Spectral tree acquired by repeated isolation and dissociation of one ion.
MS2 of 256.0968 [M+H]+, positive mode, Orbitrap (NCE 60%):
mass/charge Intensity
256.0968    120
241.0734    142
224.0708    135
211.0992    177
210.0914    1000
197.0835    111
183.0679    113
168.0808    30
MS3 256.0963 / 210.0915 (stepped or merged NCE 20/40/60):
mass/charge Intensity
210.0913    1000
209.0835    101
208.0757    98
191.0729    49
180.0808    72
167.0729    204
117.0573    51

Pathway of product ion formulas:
C15H14NO3+, minus CH2O2 gives C14H12NO+
formula	C15H13NO3
smiles	CC(C(=O)O)c1ccc2c(c1)Cc1cccnc1O2
name	pranoprofen
